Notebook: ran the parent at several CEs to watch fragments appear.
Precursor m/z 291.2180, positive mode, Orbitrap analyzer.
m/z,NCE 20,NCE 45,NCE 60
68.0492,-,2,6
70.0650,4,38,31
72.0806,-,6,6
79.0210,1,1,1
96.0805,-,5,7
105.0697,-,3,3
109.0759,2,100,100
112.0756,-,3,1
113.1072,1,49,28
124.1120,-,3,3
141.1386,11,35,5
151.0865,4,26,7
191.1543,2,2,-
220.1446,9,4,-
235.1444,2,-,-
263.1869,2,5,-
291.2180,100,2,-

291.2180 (C16H27N4O+) rules the low-energy spectrum, and 109.0759 (C6H9N2+) rules the high-energy one.
1. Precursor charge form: [M+H]+
2. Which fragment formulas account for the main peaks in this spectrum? 151.0865 C8H11N2O+, 141.1386 C8H17N2+, 113.1072 C6H13N2+, 109.0759 C6H9N2+, 70.0650 C4H8N+
3. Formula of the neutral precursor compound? C16H26N4O
4. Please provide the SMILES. Cc1n[nH]c(C)c1CCC(=O)N1CCC(N2CCCC2)C1
